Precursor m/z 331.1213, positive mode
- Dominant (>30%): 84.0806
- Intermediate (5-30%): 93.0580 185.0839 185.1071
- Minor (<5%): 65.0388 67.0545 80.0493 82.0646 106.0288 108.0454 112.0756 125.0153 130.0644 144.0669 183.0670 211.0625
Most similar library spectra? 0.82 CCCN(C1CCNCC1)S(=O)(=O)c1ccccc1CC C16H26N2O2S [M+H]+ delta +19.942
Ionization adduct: [M+H]+
Candidate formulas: C13H16F2N4O4 (+0.2 ppm), C18H19ClN2O2 (+1.6 ppm), C15H23Cl2F3 (+3.4 ppm), C14H23N2O3PS (-8.1 ppm), C9H20F2N6OS2 (+9.7 ppm); 65 CHNOPSFCl formulas within 10 ppm
Give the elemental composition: C18H19ClN2O2
m/z 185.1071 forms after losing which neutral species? C6H7ClO2
Annotation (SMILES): O=C(Nc1ccccc1Oc1ccccc1Cl)C1CCCNC1
Name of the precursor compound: N-[2-(2-chlorophenoxy)phenyl]piperidine-3-carboxamide
Which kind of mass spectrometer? Bruker timsTOF Pro 2
CE: 60 eV
CCS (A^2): 181.5
